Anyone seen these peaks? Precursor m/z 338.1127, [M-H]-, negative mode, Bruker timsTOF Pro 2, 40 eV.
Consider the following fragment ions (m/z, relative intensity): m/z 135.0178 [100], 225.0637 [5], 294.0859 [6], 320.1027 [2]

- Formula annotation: C16H16F3N3O2
- Which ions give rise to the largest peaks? 294.0859 C14H11F3N3O-, 225.0637 C11H8F3N2-, 135.0178 C4H2F3N2-
- Translate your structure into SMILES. O=C(NC1CC(O)C1)c1ccc(Cn2ccc(C(F)(F)F)n2)cc1
